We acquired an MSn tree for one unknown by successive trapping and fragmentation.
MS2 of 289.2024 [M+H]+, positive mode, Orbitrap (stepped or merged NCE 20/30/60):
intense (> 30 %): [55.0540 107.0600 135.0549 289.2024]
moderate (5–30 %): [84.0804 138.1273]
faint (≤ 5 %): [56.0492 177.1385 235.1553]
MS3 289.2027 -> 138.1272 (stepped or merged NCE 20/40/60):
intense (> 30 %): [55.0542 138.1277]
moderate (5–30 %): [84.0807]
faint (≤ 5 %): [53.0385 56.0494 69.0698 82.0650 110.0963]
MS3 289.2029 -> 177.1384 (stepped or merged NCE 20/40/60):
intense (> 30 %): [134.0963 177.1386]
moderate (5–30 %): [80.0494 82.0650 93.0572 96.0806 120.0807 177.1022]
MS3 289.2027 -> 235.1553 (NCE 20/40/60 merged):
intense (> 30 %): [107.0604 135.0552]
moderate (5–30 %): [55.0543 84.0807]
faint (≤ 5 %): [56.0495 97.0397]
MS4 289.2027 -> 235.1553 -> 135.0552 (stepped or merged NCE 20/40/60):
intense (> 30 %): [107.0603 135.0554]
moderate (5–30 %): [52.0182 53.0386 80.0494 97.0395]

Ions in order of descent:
C16H25N4O+ -(C7H9N3O)-> C9H16N+
C16H25N4O+ -(C5H8N2O)-> C11H17N2+
C16H25N4O+ -(C4H6)-> C12H19N4O+ -(C5H12N2)-> C7H7N2O+
{"formula": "C16H24N4O", "smiles": "O=C(CCc1cnccn1)NC1CCN(CC2CC2)CC1"}
